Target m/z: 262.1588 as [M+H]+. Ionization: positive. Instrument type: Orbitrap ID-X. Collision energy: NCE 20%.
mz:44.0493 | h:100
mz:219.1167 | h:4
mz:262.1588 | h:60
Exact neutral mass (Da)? 261.1517. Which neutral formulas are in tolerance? C11H20F5N (-0.3 ppm), C19H19N (-0.9 ppm), C6H18F3N7O (-3.7 ppm); 5 CHNOPSFCl formulas within 5 ppm. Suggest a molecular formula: C19H19N. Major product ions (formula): 219.1167 C17H15+; 44.0493 C2H6N+. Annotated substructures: tertiary amine, benzene ring. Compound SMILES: CN1CCC2=C(C1)c1ccccc1Cc1ccccc12. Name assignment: Setiptiline.
